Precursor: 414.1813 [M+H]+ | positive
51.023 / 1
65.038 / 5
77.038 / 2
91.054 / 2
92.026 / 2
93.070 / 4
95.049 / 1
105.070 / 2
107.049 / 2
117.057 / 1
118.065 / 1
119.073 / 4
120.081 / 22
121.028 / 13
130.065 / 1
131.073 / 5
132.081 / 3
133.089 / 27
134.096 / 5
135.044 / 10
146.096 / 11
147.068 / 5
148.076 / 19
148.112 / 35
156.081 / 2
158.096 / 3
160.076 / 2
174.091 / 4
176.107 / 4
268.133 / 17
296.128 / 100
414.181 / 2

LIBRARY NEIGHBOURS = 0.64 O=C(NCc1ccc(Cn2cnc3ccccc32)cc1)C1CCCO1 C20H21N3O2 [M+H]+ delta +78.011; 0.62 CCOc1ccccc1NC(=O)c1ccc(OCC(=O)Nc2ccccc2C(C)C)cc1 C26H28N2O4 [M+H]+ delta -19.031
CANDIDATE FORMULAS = C25H23N3O3 (+0.2 ppm), C12H28ClF4N7S (-2.7 ppm), C20H32ClN3S2 (+3.4 ppm); 61 CHNOPSFCl formulas within 5 ppm
FORMULA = C25H23N3O3
FRAGMENTS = 296.128 C18H18NO3+, 148.112 C10H14N+, 133.089 C9H11N+
SMILES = CCc1cccc(C)c1NC(=O)COc1ccccc1C(=O)Nc1ccc(C#N)cc1
INSTRUMENT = Orbitrap ID-X, MSn scans merged into one pseudo-MS2
COLLISION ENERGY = stepped or merged NCE 15/20/40/60
